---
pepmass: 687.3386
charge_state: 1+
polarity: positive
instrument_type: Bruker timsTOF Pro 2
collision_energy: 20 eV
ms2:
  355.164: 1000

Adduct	[2M+Na]+
Formula	C18H24N2O4
Fragments	355.164 C18H24N2NaO4+
